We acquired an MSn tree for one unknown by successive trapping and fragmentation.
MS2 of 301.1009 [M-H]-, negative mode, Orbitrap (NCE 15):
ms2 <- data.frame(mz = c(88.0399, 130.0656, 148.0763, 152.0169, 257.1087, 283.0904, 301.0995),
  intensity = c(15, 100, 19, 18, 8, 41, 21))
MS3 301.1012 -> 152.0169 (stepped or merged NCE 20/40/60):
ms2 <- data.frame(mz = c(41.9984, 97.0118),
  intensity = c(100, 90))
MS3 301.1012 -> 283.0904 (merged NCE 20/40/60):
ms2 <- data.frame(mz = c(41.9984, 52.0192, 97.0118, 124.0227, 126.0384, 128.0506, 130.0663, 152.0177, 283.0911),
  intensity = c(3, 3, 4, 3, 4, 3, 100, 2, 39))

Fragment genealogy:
C16H17N2O2S- -(C9H11NO)-> C7H6NOS-
C16H17N2O2S- -(H2O)-> C16H15N2OS-
Which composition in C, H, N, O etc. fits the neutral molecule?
C16H18N2O2S
Can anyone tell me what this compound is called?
1-[(1R,2S)-2-hydroxy-2,3-dihydro-1H-inden-1-yl]-3-[(5-methylthiophen-2-yl)methyl]urea
Report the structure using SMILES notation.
Cc1ccc(CNC(=O)NC2c3ccccc3CC2O)s1
